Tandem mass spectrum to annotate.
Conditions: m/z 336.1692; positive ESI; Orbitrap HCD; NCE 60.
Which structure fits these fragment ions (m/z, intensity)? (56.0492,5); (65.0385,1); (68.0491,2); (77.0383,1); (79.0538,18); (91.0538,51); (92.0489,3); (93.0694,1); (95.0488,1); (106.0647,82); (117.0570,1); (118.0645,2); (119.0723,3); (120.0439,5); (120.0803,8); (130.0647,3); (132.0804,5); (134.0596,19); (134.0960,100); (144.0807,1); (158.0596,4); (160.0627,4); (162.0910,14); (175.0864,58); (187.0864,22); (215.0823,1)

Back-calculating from [M+H]+, 336.1692 - 1.0073 yields a neutral mass of 335.1619 Da.
We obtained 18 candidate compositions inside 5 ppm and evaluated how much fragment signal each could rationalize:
C13H18FN9O +0.3 ppm, 100%
C15H22ClN7 -1.8 ppm, 94%
C20H21N3O2 -4.3 ppm, 100%
C11H23FN7O2P -4.7 ppm, 99%
Candidate C20H21N3O2 preferred (-4.3 ppm, RDBE 12); candidates such as C13H18FN9O achieve the same coverage only with more heteroatom kinds.
Proposed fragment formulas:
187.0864 C11H11N2O+, loss of C9H11NO
175.0864 C10H11N2O+, loss of C10H11NO
134.0960 C9H12N+, loss of C11H10N2O2
106.0647 C7H8N+, loss of C13H14N2O2
91.0538 C7H7+, loss of C13H15N3O2
Best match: N-ethyl-2-[(2-ethylquinazolin-4-yl)oxy]-N-phenylacetamide (C20H21N3O2), SMILES C(C)N(C(=O)COc1nc(CC)nc2ccccc12)c1ccccc1
